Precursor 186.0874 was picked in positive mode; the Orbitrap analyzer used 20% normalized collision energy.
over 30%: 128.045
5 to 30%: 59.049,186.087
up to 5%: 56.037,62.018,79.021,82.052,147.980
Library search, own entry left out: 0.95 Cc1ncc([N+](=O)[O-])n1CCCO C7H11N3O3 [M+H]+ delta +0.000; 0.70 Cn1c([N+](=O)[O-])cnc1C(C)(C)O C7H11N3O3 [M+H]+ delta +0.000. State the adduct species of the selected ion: [M+H]+. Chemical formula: C7H11N3O3. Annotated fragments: 128.045 C4H6N3O2+, 59.049 C3H7O+. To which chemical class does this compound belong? Imidazoles. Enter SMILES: O=[N+]([O-])c1cnc(C)n1CC(C)O. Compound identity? Secnidazole.
